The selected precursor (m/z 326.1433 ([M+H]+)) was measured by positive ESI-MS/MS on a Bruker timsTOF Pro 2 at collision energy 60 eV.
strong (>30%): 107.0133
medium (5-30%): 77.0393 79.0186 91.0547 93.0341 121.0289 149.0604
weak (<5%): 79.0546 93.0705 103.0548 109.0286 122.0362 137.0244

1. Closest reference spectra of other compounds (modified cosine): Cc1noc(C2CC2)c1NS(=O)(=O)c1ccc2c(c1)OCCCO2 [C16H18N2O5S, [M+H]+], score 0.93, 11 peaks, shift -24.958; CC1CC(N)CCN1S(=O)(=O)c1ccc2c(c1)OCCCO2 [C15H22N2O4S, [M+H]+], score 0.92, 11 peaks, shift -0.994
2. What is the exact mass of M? 325.1348
3. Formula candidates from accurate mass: C18H25Cl2N (-1.2 ppm), C14H17F2N5O2 (+3.1 ppm), C16H23NO4S (+3.8 ppm), C14H25F2NOS2 (+4.5 ppm), C12H25FN3O2PS (-8.9 ppm); 36 CHNOPSFCl formulas within 10 ppm
4. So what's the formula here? C16H23NO4S
5. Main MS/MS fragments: 107.0133 C6H3O2+; 91.0547 C7H7+; 77.0393 C6H5+
6. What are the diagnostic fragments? 77.0393 = phenyl
7. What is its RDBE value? 6
8. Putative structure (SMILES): O=S(=O)(NCC1CCCCC1)c1ccc2c(c1)OCCCO2
